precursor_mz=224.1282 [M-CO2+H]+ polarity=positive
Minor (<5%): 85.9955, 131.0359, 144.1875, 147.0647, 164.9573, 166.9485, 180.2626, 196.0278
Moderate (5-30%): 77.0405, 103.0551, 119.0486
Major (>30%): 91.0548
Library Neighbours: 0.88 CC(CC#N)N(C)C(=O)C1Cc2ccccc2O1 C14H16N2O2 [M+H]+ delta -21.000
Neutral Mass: 267.1107
Formula: C13H17NO5
Diagnostic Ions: 91.0548 = benzyl/tropylium; 77.0405 = phenyl
Smiles: C(O)C(NC(=O)Cc1ccc(C)c(OC)c1)C(=O)O
Instrument: Bruker timsTOF Pro 2
Collision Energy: 60 eV
Ccs: 155.0
